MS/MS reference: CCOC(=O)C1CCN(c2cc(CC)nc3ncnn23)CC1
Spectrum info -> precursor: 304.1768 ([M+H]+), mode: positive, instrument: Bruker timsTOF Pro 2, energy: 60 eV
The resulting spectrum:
67.0541:18 | 80.0497:32 | 84.0804:19 | 95.0350:23 | 96.0553:18 | 112.0763:18 | 122.0717:44 | 123.0552:37 | 123.0670:69 | 131.0604:18 | 132.0678:26 | 134.0714:27 | 147.0671:21 | 149.0703:21 | 161.0702:19 | 164.0930:40 | 176.0932:100 | 202.1088:25 | 216.1243:18 | 276.1448:36
